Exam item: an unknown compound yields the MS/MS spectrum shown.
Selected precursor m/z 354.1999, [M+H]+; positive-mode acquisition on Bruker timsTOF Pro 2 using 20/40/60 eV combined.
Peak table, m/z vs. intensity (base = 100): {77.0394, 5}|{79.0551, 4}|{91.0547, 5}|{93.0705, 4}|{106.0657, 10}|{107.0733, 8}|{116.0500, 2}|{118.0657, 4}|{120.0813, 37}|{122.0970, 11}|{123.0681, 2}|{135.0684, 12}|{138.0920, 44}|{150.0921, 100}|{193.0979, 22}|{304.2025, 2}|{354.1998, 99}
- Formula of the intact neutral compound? C18H25F2N3O2
- Tentative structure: COc1nc(C)cc(C)c1CNC(=O)NC1CCC2(CC1)CC2(F)F
